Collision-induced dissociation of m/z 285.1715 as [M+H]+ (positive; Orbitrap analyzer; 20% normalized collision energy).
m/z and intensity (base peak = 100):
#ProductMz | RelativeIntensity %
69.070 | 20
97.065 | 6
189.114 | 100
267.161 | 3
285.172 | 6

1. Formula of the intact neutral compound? C16H20N4O
2. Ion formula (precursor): C16H21N4O+
3. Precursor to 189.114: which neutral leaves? C6H8O
4. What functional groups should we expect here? amide; benzene ring
5. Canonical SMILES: CCc1nc(-c2ccccc2NC(=O)C2CCCC2)n[nH]1
